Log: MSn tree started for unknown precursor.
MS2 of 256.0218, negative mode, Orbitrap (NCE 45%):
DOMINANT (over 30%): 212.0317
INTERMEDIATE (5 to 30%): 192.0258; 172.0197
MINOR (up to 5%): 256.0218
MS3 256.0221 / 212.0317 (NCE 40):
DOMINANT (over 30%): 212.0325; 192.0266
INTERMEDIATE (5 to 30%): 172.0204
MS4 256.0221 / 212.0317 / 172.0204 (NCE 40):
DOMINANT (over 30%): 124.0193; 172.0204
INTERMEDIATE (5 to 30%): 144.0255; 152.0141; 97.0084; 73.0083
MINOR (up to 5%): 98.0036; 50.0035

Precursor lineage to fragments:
C11H5F3NO3-, minus CO2 gives C10H5F3NO-, minus F2H2 gives C10H3FNO-
- Adduct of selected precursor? [M-H]-
- Formula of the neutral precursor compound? C11H6F3NO3
- Identify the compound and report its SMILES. O=C(O)c1c[nH]c2c(C(F)(F)F)cccc2c1=O
